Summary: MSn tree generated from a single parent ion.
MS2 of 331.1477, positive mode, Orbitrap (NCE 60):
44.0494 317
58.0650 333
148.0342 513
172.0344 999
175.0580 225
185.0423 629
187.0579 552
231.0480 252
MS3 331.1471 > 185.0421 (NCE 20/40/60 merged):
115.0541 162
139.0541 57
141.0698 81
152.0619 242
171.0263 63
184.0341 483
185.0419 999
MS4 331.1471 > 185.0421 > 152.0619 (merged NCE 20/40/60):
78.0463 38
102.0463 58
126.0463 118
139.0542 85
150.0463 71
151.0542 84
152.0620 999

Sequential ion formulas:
C18H23N2O2S+ -(C6H14N2O2)-> C12H9S+ -(HS)-> C12H8+
- Adduct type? [M+H]+
- Formula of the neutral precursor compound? C18H22N2O2S
- Structure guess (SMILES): C(CC(C#N)(C(=O)OCC)c1csc2ccc(C)cc12)N(C)C
